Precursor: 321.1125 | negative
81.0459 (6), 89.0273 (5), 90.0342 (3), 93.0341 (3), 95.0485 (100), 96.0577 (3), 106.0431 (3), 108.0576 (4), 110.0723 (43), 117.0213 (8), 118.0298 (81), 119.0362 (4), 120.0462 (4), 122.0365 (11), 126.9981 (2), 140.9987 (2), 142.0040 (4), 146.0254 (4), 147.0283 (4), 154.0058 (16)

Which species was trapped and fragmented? [M-H]-
Molecule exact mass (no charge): 322.1197
Possible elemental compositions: C15H19ClN4O2 (+0.4 ppm), C15H21F3O2S (-5.2 ppm), C8H16ClFN10O (+5.2 ppm), C14H24Cl2N2O2 (-5.3 ppm), C8H21F3N6S2 (-7.3 ppm); 59 CHNOPSFCl formulas within 10 ppm
Based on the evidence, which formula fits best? C15H19ClN4O2
Assign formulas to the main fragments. 154.0058 C7H5ClNO-; 122.0365 C5H4N3O-; 120.0462 C7H6NO-; 118.0298 C7H4NO-; 110.0723 C5H8N3-; 108.0576 C5H6N3-; 89.0273 C6H3N-; 81.0459 C4H5N2-
Groups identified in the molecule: amide, aniline nitrogen, benzene ring, pyrazole, aryl chloride
Identify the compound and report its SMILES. CCOc1c(Cl)cccc1NCC(=O)Nc1cc(C)nn1C
Instrument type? Bruker timsTOF Pro 2
CE: 60 eV
CCS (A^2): 180.9
